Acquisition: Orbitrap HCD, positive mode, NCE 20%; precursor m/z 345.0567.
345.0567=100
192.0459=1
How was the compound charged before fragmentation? [M+H]+. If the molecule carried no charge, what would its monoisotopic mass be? 344.0499. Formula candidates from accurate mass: C9H12F3N4O5P (-0.9 ppm), C16H13ClN4OS (-1.3 ppm), C9H12F4N6S2 (-2.0 ppm), C13H19ClF2O2S2 (+3.2 ppm); 63 CHNOPSFCl formulas within 5 ppm. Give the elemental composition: C16H13ClN4OS. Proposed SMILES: c1(-c2cccnc2)nnc(SCC(=O)c2ccc(Cl)cc2)n1C.
